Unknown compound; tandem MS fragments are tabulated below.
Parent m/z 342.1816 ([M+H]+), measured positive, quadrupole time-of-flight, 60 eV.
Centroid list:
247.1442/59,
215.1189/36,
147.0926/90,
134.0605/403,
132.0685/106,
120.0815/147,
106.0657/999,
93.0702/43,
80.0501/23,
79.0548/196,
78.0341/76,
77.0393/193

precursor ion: C19H24N3O3+
formula: C19H23N3O3
rdbe: 10
smiles: CCc1cncc(C(=O)N2CC(OC)CC2COc2cccnc2)c1
